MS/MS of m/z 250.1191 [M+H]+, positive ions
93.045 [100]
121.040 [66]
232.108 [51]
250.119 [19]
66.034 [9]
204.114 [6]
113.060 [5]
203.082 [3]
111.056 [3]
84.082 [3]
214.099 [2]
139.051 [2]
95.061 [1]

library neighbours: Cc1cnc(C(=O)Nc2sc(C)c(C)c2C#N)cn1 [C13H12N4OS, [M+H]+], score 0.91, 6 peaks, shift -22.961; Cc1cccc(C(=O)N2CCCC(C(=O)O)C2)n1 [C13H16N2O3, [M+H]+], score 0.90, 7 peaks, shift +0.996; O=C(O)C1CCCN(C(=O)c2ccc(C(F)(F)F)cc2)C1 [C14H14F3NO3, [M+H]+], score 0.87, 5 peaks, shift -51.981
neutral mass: 249.1113
candidate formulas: C12H15N3O3 (+1.9 ppm), C9H16FN3O4 (-2.7 ppm), C10H20NO4P (-4.7 ppm), C11H20ClNO3 (-5.4 ppm), C7H15F4N3O2 (+7.2 ppm); 10 CHNOPSFCl formulas within 10 ppm
formula: C12H15N3O3
diagnostic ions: 84.082 = tetrahydropyridinium (piperidine type)
rdbe: 7
smiles: C1CCN(C(=O)c2cnc(C)cn2)CC1C(=O)O
instrument: Bruker timsTOF Pro 2
collision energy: stepped 20/40/60 eV
ccs: 152.8
